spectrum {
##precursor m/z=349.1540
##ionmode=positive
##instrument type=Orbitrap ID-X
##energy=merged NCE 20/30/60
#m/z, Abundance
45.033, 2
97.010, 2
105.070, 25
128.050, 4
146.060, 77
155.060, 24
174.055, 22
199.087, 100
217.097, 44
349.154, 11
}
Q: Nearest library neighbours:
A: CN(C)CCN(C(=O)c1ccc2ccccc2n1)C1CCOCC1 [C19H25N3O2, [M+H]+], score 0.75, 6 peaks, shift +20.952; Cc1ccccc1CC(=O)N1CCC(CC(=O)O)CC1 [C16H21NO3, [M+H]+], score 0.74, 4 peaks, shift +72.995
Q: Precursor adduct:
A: [M+H]+
Q: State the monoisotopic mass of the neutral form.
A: 348.1474
Q: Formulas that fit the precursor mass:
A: C21H20N2O3 (-1.9 ppm), C14H25F4O3P (-2.9 ppm), C15H25ClF4O2 (-3.4 ppm), C14H26ClN4O2P (-4.2 ppm), C15H26Cl2N4O (-4.7 ppm); 33 CHNOPSFCl formulas within 5 ppm
Q: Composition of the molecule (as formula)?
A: C21H20N2O3
Q: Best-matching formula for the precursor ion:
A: C21H21N2O3+
Q: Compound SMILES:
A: Cc1ccc(CC(=O)OCCNC(=O)c2ccc3ccccc3n2)cc1
